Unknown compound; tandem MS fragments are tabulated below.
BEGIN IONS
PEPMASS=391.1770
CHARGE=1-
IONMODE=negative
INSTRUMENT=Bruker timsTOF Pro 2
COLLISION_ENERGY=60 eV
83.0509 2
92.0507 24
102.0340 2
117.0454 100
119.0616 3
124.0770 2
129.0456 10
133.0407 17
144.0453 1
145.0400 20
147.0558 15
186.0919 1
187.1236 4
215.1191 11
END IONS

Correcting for [M-H]-, the parent compound comes out at 391.1770 + 1.0073 = 392.1843 Da.
Of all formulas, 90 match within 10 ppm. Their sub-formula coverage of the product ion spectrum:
C12H22F2N10O3 -0.4 ppm, 100%
C17H25ClN8O +0.7 ppm, 100%
C22H24N4O3 -1.4 ppm, 100%
Parsimony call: C22H24N4O3 (-1.4 ppm, RDBE 13) beats C12H22F2N10O3, which covers the fragments equally but needs more heteroatom kinds.
Interpretation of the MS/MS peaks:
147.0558 C8H7N2O-, loss of C14H16N2O2
145.0400 C8H5N2O-, loss of C14H18N2O2
133.0407 C7H5N2O-, loss of C15H18N2O2
117.0454 C7H5N2-, loss of C15H18N2O3
92.0507 C6H6N-, loss of C16H17N3O3
Note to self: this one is O=C1CN(C(=O)CN2CCCC(C(=O)Nc3ccccc3)C2)c2ccccc2N1, C22H24N4O3.
Isomers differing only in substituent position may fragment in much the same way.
